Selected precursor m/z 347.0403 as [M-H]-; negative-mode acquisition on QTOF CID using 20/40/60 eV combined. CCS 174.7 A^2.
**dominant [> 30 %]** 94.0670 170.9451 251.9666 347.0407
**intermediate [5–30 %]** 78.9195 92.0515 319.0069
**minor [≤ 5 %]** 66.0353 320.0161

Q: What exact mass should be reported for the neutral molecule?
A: 348.0473
Q: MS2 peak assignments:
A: 251.9666 C10H7BrNO2-, 170.9451 C6H4BrO-, 94.0670 C6H8N-, 92.0515 C6H6N-, 78.9195 Br-
Q: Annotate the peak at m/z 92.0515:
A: C6H6N-
Q: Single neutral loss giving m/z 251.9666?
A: C6H9N
Q: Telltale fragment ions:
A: 78.9195 = bromide
Q: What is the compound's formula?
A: C16H17BrN2O2
Q: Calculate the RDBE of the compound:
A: 9
Q: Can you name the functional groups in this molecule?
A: amide; nitrile; benzene ring; aryl bromide
Q: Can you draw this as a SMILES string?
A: N#CC1(C(=O)NC2CCOc3c(Br)cccc32)CCCC1
